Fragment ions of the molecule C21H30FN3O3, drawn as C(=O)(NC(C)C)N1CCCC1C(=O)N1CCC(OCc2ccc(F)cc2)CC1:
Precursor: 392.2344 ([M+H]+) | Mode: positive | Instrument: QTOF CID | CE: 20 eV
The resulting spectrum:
mz,intensity,formula
70.066,9,C4H8N+
155.119,33,C8H15N2O+
183.114,38,
210.130,15,C12H17FNO+
307.183,100,C17H24FN2O2+
333.162,13,C18H22FN2O3+
CCS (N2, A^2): 197.6
